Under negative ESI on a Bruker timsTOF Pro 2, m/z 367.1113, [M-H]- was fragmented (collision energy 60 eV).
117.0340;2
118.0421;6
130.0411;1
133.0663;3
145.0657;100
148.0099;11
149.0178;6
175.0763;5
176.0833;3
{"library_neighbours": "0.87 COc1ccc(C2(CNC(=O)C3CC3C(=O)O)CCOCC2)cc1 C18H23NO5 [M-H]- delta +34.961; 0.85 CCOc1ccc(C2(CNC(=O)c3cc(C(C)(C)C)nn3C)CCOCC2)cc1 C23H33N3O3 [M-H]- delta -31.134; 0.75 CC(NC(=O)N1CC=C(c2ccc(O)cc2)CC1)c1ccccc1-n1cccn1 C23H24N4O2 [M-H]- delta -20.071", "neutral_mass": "368.1195", "candidate_formulas": "C20H20N2O3S (-2.4 ppm), C20H17F5O (-3.7 ppm), C14H18FN6O3P (+6.4 ppm), C10H23F2N2O8P (+7.0 ppm), C19H23Cl2FN2 (-9.9 ppm); 119 CHNOPSFCl formulas within 10 ppm", "formula": "C20H20N2O3S", "fragments": "176.0833 C11H12O2-; 175.0763 C11H11O2-; 149.0178 C7H5N2S-; 148.0099 C7H4N2S-; 145.0657 C10H9O-; 118.0421 C8H6O-", "smiles": "c1cccc2nc(NC(=O)C3(c4ccc(OC)cc4)CCOCC3)sc12"}
